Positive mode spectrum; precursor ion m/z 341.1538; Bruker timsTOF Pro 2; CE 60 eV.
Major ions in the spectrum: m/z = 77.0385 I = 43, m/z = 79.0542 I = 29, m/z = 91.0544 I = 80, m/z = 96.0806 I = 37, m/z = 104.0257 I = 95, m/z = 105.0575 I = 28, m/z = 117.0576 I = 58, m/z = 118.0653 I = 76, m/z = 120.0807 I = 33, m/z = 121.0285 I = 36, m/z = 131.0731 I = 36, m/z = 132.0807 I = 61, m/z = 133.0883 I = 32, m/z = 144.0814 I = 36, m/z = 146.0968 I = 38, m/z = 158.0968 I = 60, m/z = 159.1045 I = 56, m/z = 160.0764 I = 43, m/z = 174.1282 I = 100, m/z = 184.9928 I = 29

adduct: [M+H]+
neutral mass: 340.1457
precursor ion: C16H25N2O4S+
fragments: 174.1282 C12H16N+, 118.0653 C8H8N+, 104.0257 C7H4O+
diagnostic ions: 77.0385 = phenyl
formula: C16H24N2O4S
rdbe: 6
groups: amide; alcohol; sulfonamide; benzene ring
smiles: CC(O)CNS(=O)(=O)c1ccc(C(=O)N2CCCCCC2)cc1
